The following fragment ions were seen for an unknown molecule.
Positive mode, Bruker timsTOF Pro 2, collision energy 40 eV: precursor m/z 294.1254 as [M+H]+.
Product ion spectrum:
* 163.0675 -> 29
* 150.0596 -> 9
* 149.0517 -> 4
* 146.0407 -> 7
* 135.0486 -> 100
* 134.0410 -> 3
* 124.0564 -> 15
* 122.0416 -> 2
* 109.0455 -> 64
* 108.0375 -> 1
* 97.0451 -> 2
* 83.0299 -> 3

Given [M+H]+, one obtains M = 294.1254 - 1.0073 = 293.1181 Da.
Formula: C14H16FN3O3, +1.9 ppm, RDBE 8 (one of 27 candidates at 10 ppm).
Fragment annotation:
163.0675 C9H8FN2+, loss of C5H9NO3
150.0596 C8H7FN2+, loss of C6H10NO3
149.0517 C8H6FN2+, loss of C6H11NO3
109.0455 C7H6F+, loss of C7H11N3O3; fluorobenzyl
These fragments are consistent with 2-{3-[(4-fluorophenyl)methyl]-5-oxo-4,5-dihydro-1,2,4-oxadiazol-4-yl}-N-propylacetamide, C14H16FN3O3 (CCCNC(=O)Cn1c(Cc2ccc(F)cc2)noc1=O).
